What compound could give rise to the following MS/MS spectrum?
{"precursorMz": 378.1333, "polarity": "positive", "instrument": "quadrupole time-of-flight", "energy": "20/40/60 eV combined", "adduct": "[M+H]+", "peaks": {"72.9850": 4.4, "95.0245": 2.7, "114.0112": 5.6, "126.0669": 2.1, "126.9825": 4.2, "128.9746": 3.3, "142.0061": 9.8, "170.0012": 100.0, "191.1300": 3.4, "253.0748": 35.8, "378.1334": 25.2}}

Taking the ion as [M+H]+, the neutral mass is 378.1333 - 1.0073 = 377.1260 Da.
Taking C17H20ClN5O3 from the 109 candidates at 10 ppm (+1.5 ppm error, RDBE 10).
Annotated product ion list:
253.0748 C12H14ClN2O2+, loss of C5H7N3O
191.1300 C10H15N4+, loss of C7H6ClNO3
170.0012 C7H5ClNO2+, loss of C10H16N4O
142.0061 C6H5ClNO+, loss of C11H16N4O2
114.0112 C5H5ClN+, loss of C12H16N4O3
Spectrum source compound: n1(C2CCCN(C(=O)c3cnc(OC)c(Cl)c3)C2)ccc(C(=O)NC)n1, C17H20ClN5O3.
